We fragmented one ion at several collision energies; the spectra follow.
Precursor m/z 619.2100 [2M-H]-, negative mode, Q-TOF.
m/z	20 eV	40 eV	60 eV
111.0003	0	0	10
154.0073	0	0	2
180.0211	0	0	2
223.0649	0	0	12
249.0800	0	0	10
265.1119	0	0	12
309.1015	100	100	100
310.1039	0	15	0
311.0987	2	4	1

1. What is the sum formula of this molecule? C15H19ClN2O3
2. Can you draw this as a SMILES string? C(=O)(O)CCCN1CCN(C(=O)c2ccc(Cl)cc2)CC1
